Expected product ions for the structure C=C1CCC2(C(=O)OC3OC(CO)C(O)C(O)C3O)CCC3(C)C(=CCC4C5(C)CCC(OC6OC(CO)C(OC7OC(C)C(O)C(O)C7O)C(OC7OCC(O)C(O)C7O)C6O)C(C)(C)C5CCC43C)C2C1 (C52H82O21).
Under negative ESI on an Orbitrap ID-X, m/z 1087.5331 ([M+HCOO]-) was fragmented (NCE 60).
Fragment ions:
71.014(52) [C3H3O2-]
101.024(45) [C4H5O3-]
439.320(100)
